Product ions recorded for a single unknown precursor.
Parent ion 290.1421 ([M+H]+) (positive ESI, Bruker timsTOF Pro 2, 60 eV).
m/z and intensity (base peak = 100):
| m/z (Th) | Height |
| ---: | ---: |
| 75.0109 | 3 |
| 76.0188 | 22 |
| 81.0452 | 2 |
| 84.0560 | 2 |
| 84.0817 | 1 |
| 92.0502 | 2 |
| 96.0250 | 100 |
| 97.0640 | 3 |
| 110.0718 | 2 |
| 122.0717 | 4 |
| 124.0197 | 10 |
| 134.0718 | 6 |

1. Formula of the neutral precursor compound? C14H16FN5O
2. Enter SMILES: Cc1nc(C2CCCCN2C(=O)c2cncc(F)c2)n[nH]1
